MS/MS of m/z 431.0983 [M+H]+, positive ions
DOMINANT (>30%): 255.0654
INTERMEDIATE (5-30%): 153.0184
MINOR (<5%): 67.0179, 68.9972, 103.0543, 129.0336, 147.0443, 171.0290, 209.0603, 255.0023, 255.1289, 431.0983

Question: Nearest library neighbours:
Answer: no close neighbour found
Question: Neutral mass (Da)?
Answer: 430.0900
Question: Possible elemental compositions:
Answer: C13H26Cl2F2N2O5S (+0.6 ppm), C24H21Cl2FO2 (+1.8 ppm), C21H18O10 (+2.4 ppm), C10H22F3N4O7PS (+2.6 ppm), C15H11FN10O5 (+2.9 ppm); 152 CHNOPSFCl formulas within 5 ppm
Question: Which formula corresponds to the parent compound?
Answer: C21H18O10
Question: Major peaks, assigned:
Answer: 255.0654 C15H11O4+, 153.0184 C7H5O4+
Question: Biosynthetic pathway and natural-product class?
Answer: Shikimates and Phenylpropanoids / Flavonoids
Question: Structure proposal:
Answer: O=C(O)C1OC(Oc2cc(O)c3c(=O)cc(-c4ccccc4)oc3c2)C(O)C(O)C1O
Question: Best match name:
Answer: Chrysin 7-glucuronide
Question: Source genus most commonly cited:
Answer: Scutellaria
Question: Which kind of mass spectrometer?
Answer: Orbitrap ID-X
Question: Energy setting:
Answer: stepped or merged NCE 20/30/60
